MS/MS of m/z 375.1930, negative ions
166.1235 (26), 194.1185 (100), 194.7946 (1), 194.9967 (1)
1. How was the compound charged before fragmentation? [M+HCOO]-
2. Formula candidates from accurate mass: C19H26N2O3 (+1.4 ppm), C17H28F2N2S (+2.0 ppm), C9H27FN8O2S (-4.2 ppm), C13H27N6O2P (+4.5 ppm), C19H26F4 (-6.9 ppm); 25 CHNOPSFCl formulas within 10 ppm
3. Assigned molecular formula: C19H26N2O3
4. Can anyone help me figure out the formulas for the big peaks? 194.1185 C11H16NO2-, 166.1235 C10H16NO-
5. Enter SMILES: COc1ccccc1N1CC(C(=O)NC2CCC(C)CC2)CC1=O
6. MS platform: Bruker timsTOF Pro 2
7. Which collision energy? 40 eV
8. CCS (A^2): 198.5
